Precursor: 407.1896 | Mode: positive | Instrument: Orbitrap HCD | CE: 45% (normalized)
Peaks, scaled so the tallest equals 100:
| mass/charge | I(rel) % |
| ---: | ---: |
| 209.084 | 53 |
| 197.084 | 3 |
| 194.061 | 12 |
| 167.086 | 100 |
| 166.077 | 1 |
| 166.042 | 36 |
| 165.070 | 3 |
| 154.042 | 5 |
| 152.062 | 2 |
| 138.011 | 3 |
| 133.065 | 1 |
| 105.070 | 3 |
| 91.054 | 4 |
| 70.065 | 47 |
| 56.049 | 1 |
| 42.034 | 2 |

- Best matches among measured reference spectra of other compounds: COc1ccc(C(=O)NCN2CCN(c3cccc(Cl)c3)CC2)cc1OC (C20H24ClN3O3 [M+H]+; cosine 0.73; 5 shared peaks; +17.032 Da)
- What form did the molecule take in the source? [M+H]+
- Which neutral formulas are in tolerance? C17H33F3O3S2 (0.0 ppm), C22H28ClFN2O2 (0.0 ppm), C11H27FN6O9 (-0.1 ppm), C18H26F4N4S (+2.2 ppm), C25H27ClN2O (+2.8 ppm); 62 CHNOPSFCl formulas within 5 ppm
- Elemental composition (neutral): C25H27ClN2O
- formula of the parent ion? C25H28ClN2O+
- What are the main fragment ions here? 209.084 C11H14ClN2+; 167.086 C13H11+; 166.042 C9H9ClN+; 165.070 C13H9+; 154.042 C8H9ClN+; 91.054 C7H7+; 70.065 C4H8N+
- Single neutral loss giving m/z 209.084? C14H14O
- Structure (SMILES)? OC(CN1CCN(c2cccc(Cl)c2)CC1)C(c1ccccc1)c1ccccc1
